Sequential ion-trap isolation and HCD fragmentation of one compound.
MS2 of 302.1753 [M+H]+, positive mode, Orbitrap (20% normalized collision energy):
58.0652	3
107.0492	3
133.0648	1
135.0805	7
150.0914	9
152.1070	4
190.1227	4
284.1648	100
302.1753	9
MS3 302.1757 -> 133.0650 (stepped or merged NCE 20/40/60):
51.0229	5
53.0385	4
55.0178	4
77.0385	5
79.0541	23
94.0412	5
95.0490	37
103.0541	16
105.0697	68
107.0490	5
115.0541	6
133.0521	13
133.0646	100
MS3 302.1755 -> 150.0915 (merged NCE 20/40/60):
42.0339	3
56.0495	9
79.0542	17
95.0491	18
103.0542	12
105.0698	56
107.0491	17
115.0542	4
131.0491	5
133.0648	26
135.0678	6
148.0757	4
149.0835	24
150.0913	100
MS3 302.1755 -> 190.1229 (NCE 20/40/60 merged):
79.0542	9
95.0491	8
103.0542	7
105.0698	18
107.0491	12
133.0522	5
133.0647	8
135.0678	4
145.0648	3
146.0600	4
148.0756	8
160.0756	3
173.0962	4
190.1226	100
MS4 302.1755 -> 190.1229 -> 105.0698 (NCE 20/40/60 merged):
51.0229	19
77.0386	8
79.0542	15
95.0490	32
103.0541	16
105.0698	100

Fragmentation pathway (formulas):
C18H24NO3+ -(C9H15NO2)-> C9H9O+
C18H24NO3+ -(C9H12O2)-> C9H12NO+
C18H24NO3+ -(C6H8O2)-> C12H16NO+ -(C4H7NO)-> C8H9+
Question: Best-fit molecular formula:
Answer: C18H23NO3
Question: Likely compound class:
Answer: Phenylpropanes
Question: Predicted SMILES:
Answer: CC(COc1ccccc1)NC(C)C(O)c1ccc(O)cc1
Question: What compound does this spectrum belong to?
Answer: isoxsuprine
